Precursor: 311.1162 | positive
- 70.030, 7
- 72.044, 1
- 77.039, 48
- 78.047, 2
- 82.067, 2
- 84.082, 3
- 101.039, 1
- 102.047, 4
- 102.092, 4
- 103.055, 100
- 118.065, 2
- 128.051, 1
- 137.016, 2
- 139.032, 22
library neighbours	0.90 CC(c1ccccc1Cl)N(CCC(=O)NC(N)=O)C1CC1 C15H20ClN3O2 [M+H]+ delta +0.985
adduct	[M+H]+
candidate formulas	C11H20FN2O5P (-1.5 ppm), C15H19ClN2O3 (+1.6 ppm), C13H18N4O3S (-3.3 ppm), C13H23FO3S2 (+5.3 ppm), C10H19ClF4N2O2 (+5.8 ppm); 44 CHNOPSFCl formulas within 10 ppm
formula	C15H19ClN2O3
precursor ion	C15H20ClN2O3+
rdbe	7
smiles	CC1CN(C(=O)C(=O)NCCc2ccccc2Cl)CCO1
name	N-[2-(2-chlorophenyl)ethyl]-2-(2-methylmorpholin-4-yl)-2-oxoacetamide
instrument	Bruker timsTOF Pro 2
collision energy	60 eV
ccs	167.4
